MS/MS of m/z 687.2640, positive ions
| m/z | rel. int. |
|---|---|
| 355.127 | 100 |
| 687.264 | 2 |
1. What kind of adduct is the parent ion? [2M+Na]+
2. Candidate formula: C17H20N2O5
3. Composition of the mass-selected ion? C34H40N4NaO10+
4. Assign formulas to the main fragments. 355.127 C17H20N2NaO5+
5. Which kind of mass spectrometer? Bruker timsTOF Pro 2
6. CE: 20 eV
7. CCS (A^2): 264.0
